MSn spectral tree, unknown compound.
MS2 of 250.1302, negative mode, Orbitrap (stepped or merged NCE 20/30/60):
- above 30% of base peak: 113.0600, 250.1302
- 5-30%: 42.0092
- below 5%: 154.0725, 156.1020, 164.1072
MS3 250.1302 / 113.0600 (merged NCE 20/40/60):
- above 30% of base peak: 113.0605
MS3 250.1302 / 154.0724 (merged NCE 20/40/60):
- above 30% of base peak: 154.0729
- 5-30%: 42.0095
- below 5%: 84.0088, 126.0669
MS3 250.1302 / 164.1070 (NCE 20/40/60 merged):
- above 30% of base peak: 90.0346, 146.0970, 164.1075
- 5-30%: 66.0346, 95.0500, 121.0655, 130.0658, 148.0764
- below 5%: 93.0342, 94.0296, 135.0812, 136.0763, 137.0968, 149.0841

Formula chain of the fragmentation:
C11H16N5O2-, minus C5H7N5 gives C6H9O2-
C11H16N5O2-, minus C6H8O gives C5H8N5O-
C11H16N5O2-, minus CH2N4O gives C10H14NO-
{"adduct": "[M-H]-", "formula": "C11H17N5O2", "smiles": "CC1(C)CC1C(=O)N1CCOC(c2nn[nH]n2)C1"}
